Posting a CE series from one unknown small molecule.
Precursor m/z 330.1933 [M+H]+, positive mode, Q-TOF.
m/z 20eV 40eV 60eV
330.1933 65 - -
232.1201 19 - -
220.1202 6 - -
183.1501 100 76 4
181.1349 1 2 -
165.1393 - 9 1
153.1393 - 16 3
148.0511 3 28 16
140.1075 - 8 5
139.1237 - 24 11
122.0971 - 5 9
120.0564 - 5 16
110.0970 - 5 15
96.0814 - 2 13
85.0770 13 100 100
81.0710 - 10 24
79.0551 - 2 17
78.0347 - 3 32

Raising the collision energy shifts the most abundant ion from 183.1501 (C10H19N2O+) to 85.0770 (C4H9N2+).
1. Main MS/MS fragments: 232.1201 C11H14N5O+, 183.1501 C10H19N2O+, 153.1393 C9H17N2+, 148.0511 C7H6N3O+, 139.1237 C8H15N2+, 120.0564 C6H6N3+, 110.0970 C7H12N+, 96.0814 C6H10N+
2. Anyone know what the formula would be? C17H23N5O2
3. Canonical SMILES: c1ccc(-c2noc(CN3CCNCCC34CCOCC4)n2)nc1
